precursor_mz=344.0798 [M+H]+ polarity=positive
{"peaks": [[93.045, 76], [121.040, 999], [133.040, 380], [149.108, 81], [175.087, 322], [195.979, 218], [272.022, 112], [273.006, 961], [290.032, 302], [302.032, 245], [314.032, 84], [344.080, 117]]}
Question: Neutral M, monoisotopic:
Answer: 343.0715
Question: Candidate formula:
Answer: C13H12F3N5OS
Question: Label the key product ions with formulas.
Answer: 273.006 C9H4F3N4OS+; 133.040 C7H5N2O+; 121.040 C6H5N2O+
Question: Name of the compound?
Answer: 6-[(cyclopropylmethyl)amino]-N-[5-(trifluoromethyl)-1,3,4-thiadiazol-2-yl]pyridine-3-carboxamide
Question: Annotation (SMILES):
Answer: O=C(Nc1nnc(C(F)(F)F)s1)c1ccc(NCC2CC2)nc1
Question: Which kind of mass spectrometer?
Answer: Bruker timsTOF Pro 2
Question: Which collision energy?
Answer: 40 eV
Question: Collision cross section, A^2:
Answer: 179.3
